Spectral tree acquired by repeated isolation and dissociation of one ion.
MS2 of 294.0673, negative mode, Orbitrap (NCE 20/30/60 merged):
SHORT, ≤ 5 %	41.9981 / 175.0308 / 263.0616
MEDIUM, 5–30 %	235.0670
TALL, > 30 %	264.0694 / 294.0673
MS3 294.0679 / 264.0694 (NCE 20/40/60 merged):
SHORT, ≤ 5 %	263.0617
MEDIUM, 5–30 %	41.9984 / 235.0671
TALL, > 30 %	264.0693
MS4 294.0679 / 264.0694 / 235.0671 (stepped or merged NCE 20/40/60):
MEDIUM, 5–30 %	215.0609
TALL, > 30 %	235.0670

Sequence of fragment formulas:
C16H9FN3O2-, minus NO gives C16H9FN2O-, minus CHO gives C15H8FN2-
State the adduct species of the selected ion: [M-H]-. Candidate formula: C16H10FN3O2. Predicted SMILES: O=Nc1c(-c2c(O)[nH]c3ccc(F)cc23)[nH]c2ccccc12. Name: 5'-fluoroindirubinoxime.
